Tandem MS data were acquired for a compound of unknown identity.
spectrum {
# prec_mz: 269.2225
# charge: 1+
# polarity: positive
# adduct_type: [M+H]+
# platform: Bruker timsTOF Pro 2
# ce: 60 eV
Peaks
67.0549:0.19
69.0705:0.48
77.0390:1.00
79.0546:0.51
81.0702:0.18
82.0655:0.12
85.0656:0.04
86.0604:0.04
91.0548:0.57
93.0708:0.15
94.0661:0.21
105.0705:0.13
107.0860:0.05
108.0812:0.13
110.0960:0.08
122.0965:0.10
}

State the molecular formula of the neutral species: C15H28N2O2. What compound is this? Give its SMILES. O1CCCCC1C1(CN(C)CC(=O)NCC)CCC1.
